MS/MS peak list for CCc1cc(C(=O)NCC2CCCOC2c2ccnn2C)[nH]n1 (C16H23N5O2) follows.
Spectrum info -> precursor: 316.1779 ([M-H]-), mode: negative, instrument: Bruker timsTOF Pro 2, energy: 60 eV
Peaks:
67.0300:12 78.0341:14 80.0374:40 93.0479:7 95.0611:100
Collision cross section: 180.9
